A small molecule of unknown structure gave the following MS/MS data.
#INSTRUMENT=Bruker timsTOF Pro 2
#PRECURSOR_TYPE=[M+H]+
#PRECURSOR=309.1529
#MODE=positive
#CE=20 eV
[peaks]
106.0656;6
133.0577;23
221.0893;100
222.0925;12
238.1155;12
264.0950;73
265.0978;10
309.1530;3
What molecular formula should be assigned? C15H18F2N4O
Inferred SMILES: CCNC(=O)NC(Cc1nccn1C(F)F)c1ccccc1
